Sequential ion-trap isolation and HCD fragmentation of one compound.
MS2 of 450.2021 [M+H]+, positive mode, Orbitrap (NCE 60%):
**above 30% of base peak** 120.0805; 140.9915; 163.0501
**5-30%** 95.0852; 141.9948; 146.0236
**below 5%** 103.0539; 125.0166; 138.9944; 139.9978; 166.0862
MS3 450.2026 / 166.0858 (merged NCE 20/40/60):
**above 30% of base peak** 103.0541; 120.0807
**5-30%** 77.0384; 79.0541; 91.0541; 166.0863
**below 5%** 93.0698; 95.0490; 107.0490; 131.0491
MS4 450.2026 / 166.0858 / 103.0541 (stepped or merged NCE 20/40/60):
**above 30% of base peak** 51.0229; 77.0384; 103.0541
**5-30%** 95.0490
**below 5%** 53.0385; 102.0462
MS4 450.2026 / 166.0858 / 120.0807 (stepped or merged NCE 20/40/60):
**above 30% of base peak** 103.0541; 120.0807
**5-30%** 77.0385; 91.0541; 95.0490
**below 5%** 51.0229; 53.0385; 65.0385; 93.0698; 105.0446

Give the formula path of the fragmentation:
C25H28N3O5+, minus C16H16N2O3 gives C9H12NO2+, minus CH5NO2 gives C8H7+
C25H28N3O5+, minus C16H16N2O3 gives C9H12NO2+, minus CH2O2 gives C8H10N+
- Deduce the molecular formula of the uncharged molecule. C25H27N3O5
- Give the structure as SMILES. C(c1ccccc1)C(NC(=O)C1CCC(Cn2c(=O)[nH]c3ccccc3c2=O)CC1)C(=O)O
